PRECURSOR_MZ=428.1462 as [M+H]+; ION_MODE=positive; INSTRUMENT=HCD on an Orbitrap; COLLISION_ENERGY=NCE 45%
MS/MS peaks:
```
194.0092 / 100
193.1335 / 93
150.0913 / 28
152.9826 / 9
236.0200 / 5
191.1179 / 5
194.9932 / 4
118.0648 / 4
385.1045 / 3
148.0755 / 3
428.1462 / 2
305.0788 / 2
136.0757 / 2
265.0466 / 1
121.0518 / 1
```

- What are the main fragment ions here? 194.0092 C9H8NS2+; 193.1335 C11H17N2O+; 150.0913 C9H12NO+
- What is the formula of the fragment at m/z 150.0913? C9H12NO+
- If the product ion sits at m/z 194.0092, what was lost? C13H18N2O2
- Give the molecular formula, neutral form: C22H25N3O2S2
- Which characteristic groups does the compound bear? amide; methoxy; aniline nitrogen; benzene ring; piperazine; thiophene; thiazole
- Identify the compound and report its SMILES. c1(CCC(=O)N2CCN(c3ccccc3OC)CC2)sc(C)nc1-c1cccs1
